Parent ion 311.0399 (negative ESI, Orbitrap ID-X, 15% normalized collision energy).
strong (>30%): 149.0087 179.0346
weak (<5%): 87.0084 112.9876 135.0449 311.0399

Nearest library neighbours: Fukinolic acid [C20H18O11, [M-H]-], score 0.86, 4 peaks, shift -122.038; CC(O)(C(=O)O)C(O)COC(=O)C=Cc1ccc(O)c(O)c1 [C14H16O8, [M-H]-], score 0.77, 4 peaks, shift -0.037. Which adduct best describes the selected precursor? [M-H]-. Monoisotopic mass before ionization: 312.0481. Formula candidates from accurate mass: C14H11ClF2N2O2 (-1.7 ppm), C13H12O9 (-3.1 ppm), C15H15ClFO2P (-3.4 ppm); 40 CHNOPSFCl formulas within 5 ppm. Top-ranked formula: C13H12O9. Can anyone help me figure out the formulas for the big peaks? 179.0346 C9H7O4-, 149.0087 C4H5O6-, 135.0449 C8H7O2-. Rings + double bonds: 8. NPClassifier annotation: Shikimates and Phenylpropanoids > Phenylpropanoids (C6-C3). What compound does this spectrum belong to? caftaric acid. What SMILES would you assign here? O=C(C=Cc1ccc(O)c(O)c1)OC(C(=O)O)C(O)C(=O)O. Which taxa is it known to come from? Vitis vinifera, Echinacea purpurea, Echinacea pallida, among others.
